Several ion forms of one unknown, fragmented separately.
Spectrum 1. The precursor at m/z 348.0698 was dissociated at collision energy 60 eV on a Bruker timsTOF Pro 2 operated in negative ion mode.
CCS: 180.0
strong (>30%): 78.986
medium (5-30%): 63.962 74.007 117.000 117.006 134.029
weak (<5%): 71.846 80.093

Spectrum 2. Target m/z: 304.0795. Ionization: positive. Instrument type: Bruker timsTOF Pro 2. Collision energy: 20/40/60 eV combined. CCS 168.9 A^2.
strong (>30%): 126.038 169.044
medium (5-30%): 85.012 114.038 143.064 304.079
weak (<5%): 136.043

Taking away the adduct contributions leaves 303.0716 from 348.0698 as [M+HCOO]-, 303.0722 from 304.0795 as [M+H]+.
State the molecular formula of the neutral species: C11H17N3O3S2
Exercise: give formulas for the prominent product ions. from the [M+HCOO]- precursor, 134.029 C4H8NO2S-; 117.000 C4H5O2S-; 78.986 CH3O2S-; 74.007 C2H4NS-; 63.962 O2S-
Translate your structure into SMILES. Cc1nc(CCNC(=O)NC2CCS(=O)(=O)C2)cs1
